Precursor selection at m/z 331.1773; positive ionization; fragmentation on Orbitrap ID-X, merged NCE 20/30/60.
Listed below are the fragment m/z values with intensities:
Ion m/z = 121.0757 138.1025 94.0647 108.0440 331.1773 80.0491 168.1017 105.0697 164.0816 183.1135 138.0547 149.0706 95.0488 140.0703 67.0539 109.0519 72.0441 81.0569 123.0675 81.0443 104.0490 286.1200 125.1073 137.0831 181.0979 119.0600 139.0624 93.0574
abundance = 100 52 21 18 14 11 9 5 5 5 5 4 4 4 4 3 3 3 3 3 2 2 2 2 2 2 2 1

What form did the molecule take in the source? [M+H]+. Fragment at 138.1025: C7H12N3+. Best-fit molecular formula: C17H22N4O3. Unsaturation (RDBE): 9. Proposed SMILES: CCOc1ccc(NC(=O)NC2CCc3[nH]ncc3C2)cc1OC.
